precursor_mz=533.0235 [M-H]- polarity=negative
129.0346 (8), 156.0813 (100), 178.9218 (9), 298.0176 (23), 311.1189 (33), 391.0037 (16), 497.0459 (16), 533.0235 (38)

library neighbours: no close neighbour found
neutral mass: 534.0316
formula: C25H18Cl3FN2O4
name: Safusidenib
smiles: Cc1cn(C(=O)c2c(-c3c(Cl)cc(Cl)cc3Cl)noc2C(C)(C)F)c2cccc(C=CC(=O)O)c12
instrument: Orbitrap ID-X
collision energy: NCE 30
